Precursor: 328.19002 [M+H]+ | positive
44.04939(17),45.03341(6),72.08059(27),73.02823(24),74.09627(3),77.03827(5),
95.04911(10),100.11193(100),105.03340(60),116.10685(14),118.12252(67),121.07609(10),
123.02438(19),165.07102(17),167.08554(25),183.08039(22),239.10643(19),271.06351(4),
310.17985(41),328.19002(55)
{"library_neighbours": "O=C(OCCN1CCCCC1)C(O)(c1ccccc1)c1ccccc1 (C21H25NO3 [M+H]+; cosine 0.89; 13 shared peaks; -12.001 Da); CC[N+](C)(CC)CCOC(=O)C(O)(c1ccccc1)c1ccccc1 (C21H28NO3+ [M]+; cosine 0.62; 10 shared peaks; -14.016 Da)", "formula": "C20H25NO3", "fragments": "118.12252 C6H16NO+, 105.03340 C7H5O+, 100.11193 C6H14N+", "name": "Benactyzine", "smiles": "O(CCN(CC)CC)C(=O)C(O)(c1ccccc1)c1ccccc1", "instrument": "Orbitrap ID-X", "collision_energy": "NCE 20/30/60 merged"}
